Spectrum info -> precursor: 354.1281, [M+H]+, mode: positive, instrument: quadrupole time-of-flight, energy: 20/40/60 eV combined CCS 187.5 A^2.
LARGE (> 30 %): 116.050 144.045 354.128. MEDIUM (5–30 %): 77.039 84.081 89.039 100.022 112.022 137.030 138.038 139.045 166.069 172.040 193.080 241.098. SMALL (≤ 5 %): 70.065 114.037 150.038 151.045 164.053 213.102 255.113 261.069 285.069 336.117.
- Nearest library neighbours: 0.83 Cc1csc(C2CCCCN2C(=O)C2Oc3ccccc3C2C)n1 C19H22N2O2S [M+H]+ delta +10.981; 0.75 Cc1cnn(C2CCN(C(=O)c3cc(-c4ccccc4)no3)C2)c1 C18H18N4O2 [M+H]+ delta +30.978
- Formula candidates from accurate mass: C16H17F6NO (-1.7 ppm), C19H19N3O2S (+2.9 ppm), C11H24ClN7S2 (-4.2 ppm), C12H20FN3O8 (-7.4 ppm), C13H24FN3O3S2 (-9.9 ppm); 81 CHNOPSFCl formulas within 10 ppm
- What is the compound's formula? C19H19N3O2S
- Which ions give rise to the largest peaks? 241.098 C14H13N2O2+; 193.080 C10H13N2S+; 166.069 C9H12NS+; 144.045 C9H6NO+; 138.038 C7H8NS+; 116.050 C8H6N+; 112.022 C5H6NS+; 77.039 C6H5+
- Any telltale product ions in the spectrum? 84.081 = tetrahydropyridinium (piperidine type), 77.039 = phenyl
- What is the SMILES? Cc1csc(C2CCCCN2C(=O)c2cc(-c3ccccc3)no2)n1
- Chemical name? 2-(4-methyl-1,3-thiazol-2-yl)-1-(3-phenyl-1,2-oxazole-5-carbonyl)piperidine
